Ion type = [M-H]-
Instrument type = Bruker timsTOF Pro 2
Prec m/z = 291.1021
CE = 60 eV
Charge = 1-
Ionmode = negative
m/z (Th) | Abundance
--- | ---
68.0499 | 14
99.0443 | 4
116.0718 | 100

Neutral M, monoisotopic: 292.1093. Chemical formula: C11H20N2O5S. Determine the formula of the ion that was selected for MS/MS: C11H19N2O5S-. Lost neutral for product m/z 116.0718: C6H9NO3S. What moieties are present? carboxylic acid, sulfone, urea. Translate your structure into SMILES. CC(C)C(NC(=O)N(C)C1CCS(=O)(=O)C1)C(=O)O.
